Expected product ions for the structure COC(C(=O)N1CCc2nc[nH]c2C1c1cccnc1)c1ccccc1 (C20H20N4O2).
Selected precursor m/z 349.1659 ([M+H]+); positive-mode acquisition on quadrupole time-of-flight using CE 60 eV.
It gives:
199.099 -- 0.152
183.079 -- 0.062
182.072 -- 0.077
172.087 -- 0.629
170.072 -- 0.149
157.067 -- 0.235
155.061 -- 1.000
145.077 -- 0.389
131.061 -- 0.206
130.066 -- 0.085
128.050 -- 0.146
121.065 -- 0.907
119.062 -- 0.077
118.066 -- 0.120
105.034 -- 0.164
93.070 -- 0.081
91.055 -- 0.651
80.050 -- 0.137
77.039 -- 0.452
